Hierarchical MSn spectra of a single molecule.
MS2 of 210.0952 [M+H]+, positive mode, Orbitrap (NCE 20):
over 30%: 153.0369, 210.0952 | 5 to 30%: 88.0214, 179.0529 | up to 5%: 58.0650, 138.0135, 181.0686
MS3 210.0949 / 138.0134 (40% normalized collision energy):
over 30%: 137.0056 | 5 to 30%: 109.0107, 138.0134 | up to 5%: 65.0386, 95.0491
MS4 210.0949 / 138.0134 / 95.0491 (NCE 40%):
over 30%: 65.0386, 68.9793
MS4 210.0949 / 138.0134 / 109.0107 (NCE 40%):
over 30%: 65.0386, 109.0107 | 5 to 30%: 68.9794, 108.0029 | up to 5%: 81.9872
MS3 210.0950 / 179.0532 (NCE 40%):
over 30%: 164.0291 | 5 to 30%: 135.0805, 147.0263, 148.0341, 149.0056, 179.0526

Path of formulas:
C11H16NOS+, minus C4H10N gives C7H6OS+, minus CHO gives C6H5S+
C11H16NOS+, minus CH5N gives C10H11OS+
Formula: C11H15NOS
Smiles: COc1ccc2c(c1)CN(C)CCS2
